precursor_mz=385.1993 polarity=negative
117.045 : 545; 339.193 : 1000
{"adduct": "[M+HCOO]-", "formula": "C18H24N6O", "precursor_ion": "C19H25N6O3-", "smiles": "c1(C(C)NC(=O)N2CCCC3CCCC32)nnnn1-c1ccccc1", "name": "N-[1-(1-phenyl-1H-1,2,3,4-tetrazol-5-yl)ethyl]-octahydro-1H-cyclopenta[b]pyridine-1-carboxamide", "instrument": "Bruker timsTOF Pro 2", "collision_energy": "20 eV", "ccs": "183.8"}
